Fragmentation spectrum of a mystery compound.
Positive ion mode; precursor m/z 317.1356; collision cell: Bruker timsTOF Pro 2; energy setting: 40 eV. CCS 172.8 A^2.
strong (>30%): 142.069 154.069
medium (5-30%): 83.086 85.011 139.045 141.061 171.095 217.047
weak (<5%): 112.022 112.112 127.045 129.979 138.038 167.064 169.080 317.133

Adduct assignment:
[M+H]+
Give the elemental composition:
C14H24N2O2S2
Name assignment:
3-methyl-N-{2-[2-(propan-2-yl)-1,3-thiazol-4-yl]ethyl}cyclopentane-1-sulfonamide
Write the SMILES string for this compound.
CC1CCC(S(=O)(=O)NCCc2csc(C(C)C)n2)C1
